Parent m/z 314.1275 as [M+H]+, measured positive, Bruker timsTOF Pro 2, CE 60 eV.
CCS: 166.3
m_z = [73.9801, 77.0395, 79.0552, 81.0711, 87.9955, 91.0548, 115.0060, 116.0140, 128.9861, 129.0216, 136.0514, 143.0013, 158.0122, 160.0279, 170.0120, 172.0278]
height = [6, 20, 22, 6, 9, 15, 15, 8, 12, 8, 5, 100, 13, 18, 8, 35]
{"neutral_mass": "313.1193", "precursor_ion": "C14H21ClN3O3+", "fragments": "172.0278 C6H7ClN3O+; 143.0013 C5H4ClN2O+; 79.0552 C6H7+", "formula": "C14H20ClN3O3", "rdbe": "6", "groups": "alcohol; methoxy; aniline nitrogen; pyrrolidine; pyrimidine; aryl chloride", "smiles": "COc1ncc(Cl)c(N2CCCC2C2COCCC2O)n1"}
